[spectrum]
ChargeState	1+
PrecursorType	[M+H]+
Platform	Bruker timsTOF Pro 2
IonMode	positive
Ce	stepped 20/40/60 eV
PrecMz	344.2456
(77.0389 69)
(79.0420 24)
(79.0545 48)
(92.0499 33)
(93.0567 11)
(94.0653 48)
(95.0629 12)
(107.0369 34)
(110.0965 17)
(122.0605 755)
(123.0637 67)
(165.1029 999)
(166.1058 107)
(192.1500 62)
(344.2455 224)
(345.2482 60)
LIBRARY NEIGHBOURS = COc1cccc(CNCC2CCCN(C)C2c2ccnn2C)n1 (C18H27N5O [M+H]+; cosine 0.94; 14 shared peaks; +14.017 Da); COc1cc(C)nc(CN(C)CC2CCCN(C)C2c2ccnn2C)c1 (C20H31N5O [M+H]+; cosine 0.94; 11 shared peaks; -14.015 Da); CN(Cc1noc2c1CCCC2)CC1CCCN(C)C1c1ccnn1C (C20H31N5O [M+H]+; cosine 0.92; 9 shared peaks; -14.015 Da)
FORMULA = C19H29N5O
PRECURSOR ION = C19H30N5O+
SMILES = COc1cccc(CN(C)CC2CCCN(C)C2c2ccnn2C)n1
